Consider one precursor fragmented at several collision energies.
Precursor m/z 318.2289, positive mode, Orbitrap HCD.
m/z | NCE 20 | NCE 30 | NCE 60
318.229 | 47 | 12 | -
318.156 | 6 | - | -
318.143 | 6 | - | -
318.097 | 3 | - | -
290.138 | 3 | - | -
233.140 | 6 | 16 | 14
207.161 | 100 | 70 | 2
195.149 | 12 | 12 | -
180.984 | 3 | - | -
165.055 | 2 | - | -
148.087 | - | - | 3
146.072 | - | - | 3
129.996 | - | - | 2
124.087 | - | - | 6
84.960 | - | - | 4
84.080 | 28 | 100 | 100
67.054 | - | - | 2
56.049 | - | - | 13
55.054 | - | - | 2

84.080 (C5H10N+) becomes the base peak at high energy, while 207.161 (C11H19N4+) holds that role at low energy.
Determine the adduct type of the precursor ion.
[M+H]+
MS2 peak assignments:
233.140 C12H17N4O+; 207.161 C11H19N4+; 195.149 C11H19N2O+; 84.080 C5H10N+; 56.049 C3H6N+
Chemical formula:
C17H27N5O
Output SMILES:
Cc1cnc(N(C)C2CCCN(C(=O)NC3CCCC3)C2)nc1
